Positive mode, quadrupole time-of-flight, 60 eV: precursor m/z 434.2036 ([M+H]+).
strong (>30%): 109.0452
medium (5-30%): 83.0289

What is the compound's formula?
C21H28FN5O2S
Determine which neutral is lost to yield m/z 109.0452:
C14H23N5O2S
Q: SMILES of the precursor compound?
O=C(CSc1nnnn1CC1CCCO1)N(Cc1ccc(F)cc1)C1CCCCC1
